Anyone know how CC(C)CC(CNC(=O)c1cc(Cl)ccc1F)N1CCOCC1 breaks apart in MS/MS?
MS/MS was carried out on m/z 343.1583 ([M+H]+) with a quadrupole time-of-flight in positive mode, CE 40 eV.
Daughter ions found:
big peaks (30-100%): 156.986 [C7H3ClFO+]
mid-size peaks (5-30%): 83.086 [C6H11+]; 174.012 [C7H6ClFNO+]
small peaks (0-5%): 88.076 [C4H10NO+]; 186.012 [C8H6ClFNO+]; 256.090 [C13H16ClFNO+]
